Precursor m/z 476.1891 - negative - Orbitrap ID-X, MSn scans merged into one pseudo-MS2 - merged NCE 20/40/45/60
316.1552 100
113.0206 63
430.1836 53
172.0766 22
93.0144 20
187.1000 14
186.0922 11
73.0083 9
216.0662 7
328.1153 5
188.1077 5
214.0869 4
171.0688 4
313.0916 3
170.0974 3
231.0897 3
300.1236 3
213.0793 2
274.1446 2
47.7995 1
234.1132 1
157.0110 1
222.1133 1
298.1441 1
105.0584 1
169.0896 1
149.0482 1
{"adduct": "[M+HCOO]-", "neutral_mass": "431.1908", "candidate_formulas": "C18H35ClFNO5S (+0.1 ppm), C24H27F2NO4 (+0.2 ppm), C17H35FNO6PS (+0.5 ppm), C21H28F3NO5 (-2.5 ppm), C19H30FN3O5S (+4.4 ppm); 63 CHNOPSFCl formulas within 5 ppm", "formula": "C24H27F2NO4", "fragments": "430.1836 C24H26F2NO4-, 316.1552 C18H22NO4-, 187.1000 C12H13NO-, 186.0922 C12H12NO-, 172.0766 C11H10NO-, 113.0206 C6H3F2-, 93.0144 C6H2F-, 73.0083 C6H-", "groups": "ester, ketone, benzene ring, aryl fluoride", "smiles": "CC1=C(C(=O)OCC2CCCO2)C(c2ccc(F)c(F)c2)C2=C(CC(C)(C)CC2=O)N1"}
